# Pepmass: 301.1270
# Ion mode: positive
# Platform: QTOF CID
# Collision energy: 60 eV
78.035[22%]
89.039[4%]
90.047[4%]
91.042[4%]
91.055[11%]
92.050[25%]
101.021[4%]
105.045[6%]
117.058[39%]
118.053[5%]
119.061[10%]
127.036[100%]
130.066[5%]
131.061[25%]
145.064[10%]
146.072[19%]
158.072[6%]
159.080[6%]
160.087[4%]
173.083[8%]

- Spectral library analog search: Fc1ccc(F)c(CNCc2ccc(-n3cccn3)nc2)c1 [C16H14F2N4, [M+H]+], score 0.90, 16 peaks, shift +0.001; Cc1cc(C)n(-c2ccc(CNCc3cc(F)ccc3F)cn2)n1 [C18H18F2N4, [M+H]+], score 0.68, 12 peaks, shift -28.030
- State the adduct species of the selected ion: [M+H]+
- Possible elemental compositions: C9H21ClN4O5 (-1.1 ppm), C16H14F2N4 (+3.6 ppm), C10H24N2O4S2 (+6.6 ppm), C14H24Cl2F2 (-8.6 ppm); 39 CHNOPSFCl formulas within 10 ppm
- Formula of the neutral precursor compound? C16H14F2N4
- What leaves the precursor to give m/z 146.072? C8H7F2N
- Structure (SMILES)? Fc1cccc(F)c1CNCc1ccc(-n2cccn2)nc1
- What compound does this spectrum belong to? [(2,6-difluorophenyl)methyl]({[6-(1H-pyrazol-1-yl)pyridin-3-yl]methyl})amine
